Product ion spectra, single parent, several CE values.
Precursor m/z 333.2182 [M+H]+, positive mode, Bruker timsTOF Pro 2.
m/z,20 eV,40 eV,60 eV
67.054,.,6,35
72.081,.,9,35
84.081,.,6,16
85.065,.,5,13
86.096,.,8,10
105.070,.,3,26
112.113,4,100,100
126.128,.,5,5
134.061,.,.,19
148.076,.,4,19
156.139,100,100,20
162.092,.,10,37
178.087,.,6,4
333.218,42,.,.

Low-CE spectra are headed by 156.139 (C9H18NO+); high-CE spectra are headed by 112.113 (C7H14N+).
Fragments: 162.092 C10H12NO+; 156.139 C9H18NO+; 148.076 C9H10NO+; 134.061 C8H8NO+; 112.113 C7H14N+; 105.070 C8H9+; 85.065 C5H9O+; 84.081 C5H10N+
Formula: C19H28N2O3
Smiles: CC(C)C(NC1CCOCC1)C(=O)Nc1ccc2c(c1)CCCO2
Name: N-(3,4-dihydro-2H-1-benzopyran-6-yl)-3-methyl-2-[(oxan-4-yl)amino]butanamide
